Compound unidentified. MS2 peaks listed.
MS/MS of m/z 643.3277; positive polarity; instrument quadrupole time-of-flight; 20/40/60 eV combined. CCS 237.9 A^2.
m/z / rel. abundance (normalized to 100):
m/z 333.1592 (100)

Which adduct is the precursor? [2M+Na]+. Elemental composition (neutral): C16H23FN2O3. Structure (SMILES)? COc1cc(CCNC(=O)NC2CCCCC2O)ccc1F.
